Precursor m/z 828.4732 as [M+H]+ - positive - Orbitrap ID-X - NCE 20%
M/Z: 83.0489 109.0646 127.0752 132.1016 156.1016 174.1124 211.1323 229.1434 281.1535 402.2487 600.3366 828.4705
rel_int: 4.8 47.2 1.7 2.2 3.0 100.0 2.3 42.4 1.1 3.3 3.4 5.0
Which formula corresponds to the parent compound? C42H69NO15. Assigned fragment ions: 600.3366 C30H50NO11+; 229.1434 C12H21O4+; 174.1124 C8H16NO3+; 109.0646 C7H9O+; 83.0489 C5H7O+. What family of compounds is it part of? Carbohydrates and carbohydrate conjugates. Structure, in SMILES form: COC1C(OC(C)=O)CC(=O)OC(C)CC=CC=CC(O)C(C)CC(CC=O)C1OC1OC(C)C(OC2CC(C)(O)C(OC(=O)CC(C)C)C(C)O2)C(N(C)C)C1O. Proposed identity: josamycin.
